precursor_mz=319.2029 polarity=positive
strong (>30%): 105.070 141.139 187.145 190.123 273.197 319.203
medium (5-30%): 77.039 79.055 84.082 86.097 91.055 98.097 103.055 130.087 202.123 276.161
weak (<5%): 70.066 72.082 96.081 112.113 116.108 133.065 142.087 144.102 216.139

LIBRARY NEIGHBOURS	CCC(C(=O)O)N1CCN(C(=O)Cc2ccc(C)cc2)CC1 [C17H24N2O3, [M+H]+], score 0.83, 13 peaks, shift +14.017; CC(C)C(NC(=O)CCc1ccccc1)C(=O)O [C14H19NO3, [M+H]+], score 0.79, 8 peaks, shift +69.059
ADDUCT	[M+H]+
NEUTRAL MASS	318.1943
FORMULA	C18H26N2O3
NEUTRAL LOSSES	CH2O2 (formic acid (or H2O + CO)) to 273.197
SMILES	CCC(C(=O)O)N1CCCN(C(=O)CCc2ccccc2)CC1
INSTRUMENT	Bruker timsTOF Pro 2
COLLISION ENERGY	stepped 20/40/60 eV
CCS	169.9
